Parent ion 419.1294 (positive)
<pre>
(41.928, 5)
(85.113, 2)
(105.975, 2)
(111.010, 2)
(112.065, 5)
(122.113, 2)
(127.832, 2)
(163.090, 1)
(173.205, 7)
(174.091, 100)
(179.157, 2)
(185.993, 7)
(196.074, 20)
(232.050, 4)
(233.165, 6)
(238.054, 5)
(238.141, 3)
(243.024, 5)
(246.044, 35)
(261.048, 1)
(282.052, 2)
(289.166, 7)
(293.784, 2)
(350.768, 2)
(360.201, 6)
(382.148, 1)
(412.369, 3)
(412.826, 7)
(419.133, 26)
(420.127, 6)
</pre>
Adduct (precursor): [M+Na]+
Formula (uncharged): C21H18F2N4O2
Top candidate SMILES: CC(NC(=O)c1ccn(-c2ccc(F)cc2F)n1)c1ccc2c(c1)CCC(=O)N2
Which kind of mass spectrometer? Bruker timsTOF Pro 2
Collision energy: 40 eV
CCS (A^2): 212.9
